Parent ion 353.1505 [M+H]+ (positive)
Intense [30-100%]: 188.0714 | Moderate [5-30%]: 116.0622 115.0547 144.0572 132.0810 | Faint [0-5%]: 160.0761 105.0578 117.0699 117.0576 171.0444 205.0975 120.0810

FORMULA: C20H20N2O4
PRECURSOR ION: C20H21N2O4+
SMILES: CC(NC(=O)c1ccc2c(c1)CCCC(=O)N2)(C(=O)O)c1ccccc1
INSTRUMENT: Bruker timsTOF Pro 2
COLLISION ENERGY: stepped 20/40/60 eV
CCS: 189.6
